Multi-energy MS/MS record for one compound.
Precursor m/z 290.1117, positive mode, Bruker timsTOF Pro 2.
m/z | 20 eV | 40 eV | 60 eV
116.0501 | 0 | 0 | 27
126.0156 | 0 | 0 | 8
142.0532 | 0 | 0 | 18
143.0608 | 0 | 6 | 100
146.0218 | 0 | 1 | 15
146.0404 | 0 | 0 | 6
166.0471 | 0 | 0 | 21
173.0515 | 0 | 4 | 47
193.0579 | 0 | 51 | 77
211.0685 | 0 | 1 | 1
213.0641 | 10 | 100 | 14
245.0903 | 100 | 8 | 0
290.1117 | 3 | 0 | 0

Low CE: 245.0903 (C11H12F3N2O+) most intense. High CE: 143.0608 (C9H7N2+) most intense.
1. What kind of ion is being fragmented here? [M+H]+
2. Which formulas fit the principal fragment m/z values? 245.0903 C11H12F3N2O+; 213.0641 C10H8F3N2+; 146.0218 C6H3F3N+; 143.0608 C9H7N2+
3. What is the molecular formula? C12H14F3N3O2
4. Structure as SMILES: COC1CC(C(N)=O)N(c2cccc(C(F)(F)F)n2)C1
5. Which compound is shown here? (2S,4S)-4-methoxy-1-[6-(trifluoromethyl)pyridin-2-yl]pyrrolidine-2-carboxamide
